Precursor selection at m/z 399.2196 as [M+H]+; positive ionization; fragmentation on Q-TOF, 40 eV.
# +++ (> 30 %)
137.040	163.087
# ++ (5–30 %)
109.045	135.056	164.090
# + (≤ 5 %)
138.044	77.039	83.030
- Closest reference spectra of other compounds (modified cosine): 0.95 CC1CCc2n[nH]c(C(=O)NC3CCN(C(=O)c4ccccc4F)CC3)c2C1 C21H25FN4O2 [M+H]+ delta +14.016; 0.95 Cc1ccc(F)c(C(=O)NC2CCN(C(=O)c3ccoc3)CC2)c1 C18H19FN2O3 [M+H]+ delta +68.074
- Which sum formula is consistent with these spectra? C22H27FN4O2
- Assign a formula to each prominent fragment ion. 137.040 C8H6FO+; 135.056 C7H7N2O+; 109.045 C7H6F+
- The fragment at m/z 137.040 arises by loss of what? C14H22N4O
- Diagnostic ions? 109.045 = fluorobenzyl
- Canonical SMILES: CCn1nc(C(=O)N2CCC(N(C)C(=O)c3ccc(F)cc3C)C2)cc1C1CC1
- What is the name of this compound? N-[1-(5-cyclopropyl-1-ethyl-1H-pyrazole-3-carbonyl)pyrrolidin-3-yl]-4-fluoro-N,2-dimethylbenzamide
